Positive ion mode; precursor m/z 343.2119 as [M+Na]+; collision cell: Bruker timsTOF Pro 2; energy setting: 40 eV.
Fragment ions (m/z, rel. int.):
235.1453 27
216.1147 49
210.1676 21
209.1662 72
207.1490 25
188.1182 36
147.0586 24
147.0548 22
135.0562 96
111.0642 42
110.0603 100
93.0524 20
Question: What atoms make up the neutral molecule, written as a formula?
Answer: C17H28N4O2
Question: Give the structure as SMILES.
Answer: CC(C)n1ccc(CC(=O)N2CC(C)C(N3CCOCC3)C2)n1
